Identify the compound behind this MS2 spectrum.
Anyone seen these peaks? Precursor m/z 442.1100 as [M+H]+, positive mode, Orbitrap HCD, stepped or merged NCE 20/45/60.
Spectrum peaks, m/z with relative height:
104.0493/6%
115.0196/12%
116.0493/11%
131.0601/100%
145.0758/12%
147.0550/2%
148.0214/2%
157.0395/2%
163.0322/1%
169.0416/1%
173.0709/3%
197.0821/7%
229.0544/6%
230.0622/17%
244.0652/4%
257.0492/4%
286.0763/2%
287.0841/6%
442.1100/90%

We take [M+H]+, so the intact neutral weighs 442.1100 - 1.0073 = 441.1027 Da.
Accurate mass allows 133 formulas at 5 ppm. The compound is C21H20ClN5O2S (+0.2 ppm, 14 rings plus double bonds).
The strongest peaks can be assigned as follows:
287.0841 C17H16ClO2+, loss of C4H5N5S
257.0492 C12H9N4OS+, loss of C9H12ClNO
244.0652 C11H10N5S+, loss of C10H11ClO2
229.0544 C11H9N4S+, loss of C10H12ClNO2
116.0493 C8H6N+, loss of C13H15ClN4O2S
104.0493 C7H6N+, loss of C14H15ClN4O2S
Assigned: 2-(2-chloro-4,6-dimethylphenoxy)-N-[4-(3-methyl[1,2,4]triazolo[3,4-b][1,3,4]thiadiazol-6-yl)benzyl]acetamide / C21H20ClN5O2S / c1cc(CNC(=O)COc2c(C)cc(C)cc2Cl)ccc1-c1nn2c(C)nnc2s1
